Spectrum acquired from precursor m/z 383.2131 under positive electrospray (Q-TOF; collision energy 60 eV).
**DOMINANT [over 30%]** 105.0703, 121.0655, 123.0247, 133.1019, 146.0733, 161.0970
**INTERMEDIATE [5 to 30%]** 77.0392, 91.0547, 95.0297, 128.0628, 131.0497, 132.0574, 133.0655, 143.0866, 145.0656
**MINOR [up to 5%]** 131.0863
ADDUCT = [M+H]+
FORMULA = C23H27FN2O2
SMILES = Cc1ccc2c(c1)OCCCC2NC1CCN(C(=O)c2ccccc2F)CC1
NAME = 1-(2-fluorobenzoyl)-N-(8-methyl-2,3,4,5-tetrahydro-1-benzoxepin-5-yl)piperidin-4-amine
